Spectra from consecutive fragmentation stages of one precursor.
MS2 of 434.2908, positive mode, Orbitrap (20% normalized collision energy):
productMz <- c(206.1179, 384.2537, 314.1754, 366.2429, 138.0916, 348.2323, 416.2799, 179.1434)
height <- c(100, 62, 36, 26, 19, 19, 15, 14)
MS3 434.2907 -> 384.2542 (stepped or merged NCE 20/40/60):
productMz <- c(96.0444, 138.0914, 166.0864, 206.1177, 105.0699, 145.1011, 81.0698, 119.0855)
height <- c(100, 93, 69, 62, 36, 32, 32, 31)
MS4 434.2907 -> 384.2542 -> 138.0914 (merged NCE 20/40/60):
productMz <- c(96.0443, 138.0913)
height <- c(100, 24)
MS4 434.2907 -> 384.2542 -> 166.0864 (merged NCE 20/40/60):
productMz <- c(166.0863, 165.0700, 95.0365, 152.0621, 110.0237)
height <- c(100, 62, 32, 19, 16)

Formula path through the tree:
C25H40NO5+ -(CH6O2)-> C24H34NO3+
Adduct: [M+H]+
Formula: C25H39NO5
Smiles: COC1CC(=O)C23C(=O)NC(CC(C)C)C2C(C)C(C)=CC3C=C(C)CCC(O)C1O
Name: Flavichalasine F
